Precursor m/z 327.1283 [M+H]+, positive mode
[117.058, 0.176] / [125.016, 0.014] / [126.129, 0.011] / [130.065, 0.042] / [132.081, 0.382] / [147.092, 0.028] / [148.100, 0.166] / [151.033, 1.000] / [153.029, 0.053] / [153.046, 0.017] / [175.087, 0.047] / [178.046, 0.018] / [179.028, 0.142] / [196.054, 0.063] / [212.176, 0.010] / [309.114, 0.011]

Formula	C17H18N4OS
Precursor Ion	C17H19N4OS+
Smiles	Cc1csc2nc(CC(=O)NC3CCCc4cnccc43)cn12
Name	2-{3-methylimidazo[2,1-b][1,3]thiazol-6-yl}-N-(5,6,7,8-tetrahydroisoquinolin-5-yl)acetamide
Instrument	Bruker timsTOF Pro 2
Collision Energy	40 eV
Ccs	183.0
